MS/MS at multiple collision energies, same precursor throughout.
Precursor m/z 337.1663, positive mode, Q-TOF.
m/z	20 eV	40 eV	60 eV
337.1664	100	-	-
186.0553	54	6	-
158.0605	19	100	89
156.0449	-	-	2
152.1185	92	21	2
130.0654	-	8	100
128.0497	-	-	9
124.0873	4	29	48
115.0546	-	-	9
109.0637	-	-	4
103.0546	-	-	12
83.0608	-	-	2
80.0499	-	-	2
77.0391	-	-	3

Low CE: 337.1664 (C19H21N4O2+) most intense. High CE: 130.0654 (C9H8N+) most intense.
adduct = [M+H]+
fragments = 186.0553 C11H8NO2+; 158.0605 C10H8NO+; 152.1185 C8H14N3+; 130.0654 C9H8N+; 124.0873 C6H10N3+
formula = C19H20N4O2
smiles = Cn1nc(C2CCC2)cc1NC(=O)Cc1cc2ccccc2[nH]c1=O
